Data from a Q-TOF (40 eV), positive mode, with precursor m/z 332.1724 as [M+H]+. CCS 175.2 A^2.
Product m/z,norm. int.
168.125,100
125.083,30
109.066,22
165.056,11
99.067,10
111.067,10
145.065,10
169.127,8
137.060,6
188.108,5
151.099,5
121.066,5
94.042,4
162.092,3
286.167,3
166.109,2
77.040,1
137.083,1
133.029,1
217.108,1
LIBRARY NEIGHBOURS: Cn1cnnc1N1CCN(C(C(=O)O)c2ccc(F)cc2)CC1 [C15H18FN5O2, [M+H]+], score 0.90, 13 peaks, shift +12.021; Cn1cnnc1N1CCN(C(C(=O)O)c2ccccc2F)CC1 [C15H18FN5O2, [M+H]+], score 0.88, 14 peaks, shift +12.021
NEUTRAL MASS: 331.1644
CANDIDATE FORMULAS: C16H21N5O3 (+2.1 ppm), C15H26ClN3O3 (-3.5 ppm), C11H19F2N9O (-8.9 ppm); 35 CHNOPSFCl formulas within 10 ppm
FORMULA: C16H21N5O3
SMILES: COc1cccc(C(C(=O)O)N2CCN(c3nncn3C)CC2)c1
